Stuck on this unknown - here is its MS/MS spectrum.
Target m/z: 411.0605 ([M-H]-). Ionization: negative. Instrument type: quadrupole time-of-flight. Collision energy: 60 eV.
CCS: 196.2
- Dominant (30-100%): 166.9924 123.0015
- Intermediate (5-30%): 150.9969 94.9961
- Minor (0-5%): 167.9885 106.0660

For [M-H]- the neutral molecule weighs 411.0605 + 1.0073 = 412.0678.
Of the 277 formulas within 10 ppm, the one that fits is C19H16N4O3S2 (+3.4 ppm, RDBE 14).
MS2 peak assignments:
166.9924 C6H3N2O2S-, loss of C13H12N2OS
150.9969 C6H3N2OS-, loss of C13H12N2O2S
123.0015 C5H3N2S-, loss of C14H12N2O3S
106.0660 C7H8N-, loss of C12H7N3O3S2
94.9961 C5H3S-, loss of C14H12N4O3S
It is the C19H16N4O3S2 compound drawn as Cc1ccc(NC(=O)Cc2nc(Cn3nc(-c4cccs4)oc3=O)cs2)cc1.
